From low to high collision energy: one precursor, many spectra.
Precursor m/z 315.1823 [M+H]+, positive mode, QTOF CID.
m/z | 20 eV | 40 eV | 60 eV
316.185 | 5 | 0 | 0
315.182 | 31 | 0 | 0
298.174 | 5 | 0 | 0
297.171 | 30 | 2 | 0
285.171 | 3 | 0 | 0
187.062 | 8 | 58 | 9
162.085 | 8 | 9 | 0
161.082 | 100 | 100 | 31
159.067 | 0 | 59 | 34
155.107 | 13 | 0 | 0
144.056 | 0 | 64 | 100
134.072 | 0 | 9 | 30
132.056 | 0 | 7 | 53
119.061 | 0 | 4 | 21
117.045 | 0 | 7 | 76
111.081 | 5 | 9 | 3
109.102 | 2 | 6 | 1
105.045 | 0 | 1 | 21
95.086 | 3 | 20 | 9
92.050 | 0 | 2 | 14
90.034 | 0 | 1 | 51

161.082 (C8H9N4+) rules the low-energy spectrum, and 144.056 (C8H6N3+) rules the high-energy one.
{"fragments": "297.171 C17H21N4O+; 187.062 C9H7N4O+; 161.082 C8H9N4+; 159.067 C8H7N4+; 155.107 C9H15O2+; 144.056 C8H6N3+; 95.086 C7H11+; 92.050 C6H6N+", "formula": "C17H22N4O2", "smiles": "C1C(CC(=O)Nc2cccc(-c3nnc[nH]3)c2)CCOC1CC"}
